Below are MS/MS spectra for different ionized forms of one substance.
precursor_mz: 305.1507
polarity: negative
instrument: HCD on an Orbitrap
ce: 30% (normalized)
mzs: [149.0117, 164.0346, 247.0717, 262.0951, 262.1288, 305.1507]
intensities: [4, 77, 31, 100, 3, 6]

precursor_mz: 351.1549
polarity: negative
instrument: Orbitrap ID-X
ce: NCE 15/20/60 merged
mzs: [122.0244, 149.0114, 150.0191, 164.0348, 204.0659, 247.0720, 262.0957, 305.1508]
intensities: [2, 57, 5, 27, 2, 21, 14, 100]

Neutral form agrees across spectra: 306.1580 from 305.1507 as [M-H]-; 306.1567 from 351.1549 as [M+HCOO]-.
Proposed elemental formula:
C16H22N2O4
Exercise: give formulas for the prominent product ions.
from the [M+HCOO]- precursor, 305.1508 C16H21N2O4-, 262.0957 C13H14N2O4-, 247.0720 C12H11N2O4-, 164.0348 C8H6NO3-
In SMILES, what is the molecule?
COc1cc(NC(=O)C2CCCC(=O)N2)ccc1OC(C)C
